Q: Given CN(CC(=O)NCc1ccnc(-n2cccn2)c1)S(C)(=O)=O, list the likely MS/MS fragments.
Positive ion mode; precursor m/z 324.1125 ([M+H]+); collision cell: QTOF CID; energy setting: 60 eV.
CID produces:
159.080(999)
130.066(487)
131.066(415)
91.042(408) [C6H5N+]
201.078(346) [C10H9N4O+]
117.058(302)
133.040(210) [C7H5N2O+]
145.064(191)
173.082(187) [C9H9N4+]
158.072(184) [C9H8N3+]
118.058(181)
105.046(174) [C6H5N2+]
146.072(147) [C8H8N3+]
90.034(107) [C6H4N+]
117.046(102) [C7H5N2+]
106.053(100) [C6H6N2+]
78.034(67) [C5H4N+]
122.027(50) [C3H8NO2S+]
104.051(49)
78.985(47) [CH3O2S+]
Collision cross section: 167.5
